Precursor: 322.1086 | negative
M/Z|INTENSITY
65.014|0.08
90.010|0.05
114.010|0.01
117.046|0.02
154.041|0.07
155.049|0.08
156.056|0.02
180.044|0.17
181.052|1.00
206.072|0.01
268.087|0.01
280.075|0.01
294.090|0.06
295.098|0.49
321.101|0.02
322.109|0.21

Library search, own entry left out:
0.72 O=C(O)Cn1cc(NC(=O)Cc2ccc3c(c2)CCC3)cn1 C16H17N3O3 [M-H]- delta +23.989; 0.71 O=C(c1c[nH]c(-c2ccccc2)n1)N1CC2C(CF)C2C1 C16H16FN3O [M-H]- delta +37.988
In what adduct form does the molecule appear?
[M-H]-
MolecularFormula:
C20H13N5
Precursor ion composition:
C20H12N5-
Fragment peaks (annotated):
295.098 C19H11N4-, 294.090 C19H10N4-
Top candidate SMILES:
Cc1ccc(-c2c(C#N)c(N)n3c(nc4ccccc43)c2C#N)cc1
What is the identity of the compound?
iFSP1
Which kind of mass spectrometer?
Orbitrap ID-X
CE:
NCE 60
